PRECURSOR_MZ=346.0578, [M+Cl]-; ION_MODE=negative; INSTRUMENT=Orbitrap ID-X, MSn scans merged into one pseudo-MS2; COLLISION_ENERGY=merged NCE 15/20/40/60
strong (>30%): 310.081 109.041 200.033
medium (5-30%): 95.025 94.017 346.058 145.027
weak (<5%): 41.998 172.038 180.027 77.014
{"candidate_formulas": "C9H18N3O7P (+0.5 ppm), C9H18FN5O2S2 (-0.6 ppm), C14H12F3N3O2 (+0.8 ppm), C10H19FN3O3PS (+4.9 ppm); 27 CHNOPSFCl formulas within 5 ppm", "formula": "C14H12F3N3O2", "precursor_ion": "C14H12ClF3N3O2-", "fragments": "310.081 C14H11F3N3O2-, 200.033 C9H5F3NO-, 145.027 C7H4F3-, 109.041 C5H5N2O-, 95.025 C4H3N2O-", "rdbe": "9", "smiles": "COc1ncc(C(=O)NCc2ccc(C(F)(F)F)cc2)cn1", "name": "2-METHOXY-N-{[4-(TRIFLUOROMETHYL)PHENYL]METHYL}PYRIMIDINE-5-CARBOXAMIDE"}
